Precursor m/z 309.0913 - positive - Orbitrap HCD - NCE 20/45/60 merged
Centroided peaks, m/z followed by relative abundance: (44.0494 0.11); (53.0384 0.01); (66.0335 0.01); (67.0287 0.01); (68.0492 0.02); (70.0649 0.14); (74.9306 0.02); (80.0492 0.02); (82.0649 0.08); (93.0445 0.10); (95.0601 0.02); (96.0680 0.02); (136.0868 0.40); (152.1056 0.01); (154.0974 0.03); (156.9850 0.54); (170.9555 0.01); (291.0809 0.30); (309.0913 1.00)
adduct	[M+H]+
formula	C14H14ClFN4O
smiles	CN(C)c1ccnc(CNC(=O)c2c(F)cccc2Cl)n1
